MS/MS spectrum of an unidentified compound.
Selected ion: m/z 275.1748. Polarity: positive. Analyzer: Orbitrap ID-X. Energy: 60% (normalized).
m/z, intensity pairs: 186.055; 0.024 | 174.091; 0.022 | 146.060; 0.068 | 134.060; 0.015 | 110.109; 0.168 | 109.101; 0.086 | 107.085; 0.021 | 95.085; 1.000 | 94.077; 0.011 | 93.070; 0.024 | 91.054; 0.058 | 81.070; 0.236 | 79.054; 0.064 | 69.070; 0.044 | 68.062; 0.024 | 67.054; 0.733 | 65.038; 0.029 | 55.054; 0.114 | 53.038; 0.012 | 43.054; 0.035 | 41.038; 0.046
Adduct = [M+H]+
Precursor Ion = C16H23N2O2+
Fragments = 110.109 C8H14+; 95.085 C7H11+; 81.070 C6H9+; 67.054 C5H7+; 55.054 C4H7+
Formula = C16H22N2O2
Rdbe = 7
Groups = methoxy; primary amine; nitrile; benzene ring
Smiles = CC1(C)C(N)C(C)(C)C1Oc1ccc(C#N)c(OC)c1
